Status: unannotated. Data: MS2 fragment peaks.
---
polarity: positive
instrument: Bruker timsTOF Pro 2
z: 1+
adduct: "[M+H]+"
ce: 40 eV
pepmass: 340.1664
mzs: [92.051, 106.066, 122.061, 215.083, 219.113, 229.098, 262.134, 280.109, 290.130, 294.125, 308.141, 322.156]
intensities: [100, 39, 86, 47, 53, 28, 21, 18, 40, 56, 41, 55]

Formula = C19H21N3O3
Groups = ester, amide, methoxy, aniline nitrogen, benzene ring, pyridine, pyrrolidine
Smiles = C1CCCN1c1ccc(C(=O)OC)cc1NC(=O)c1cccc(C)n1
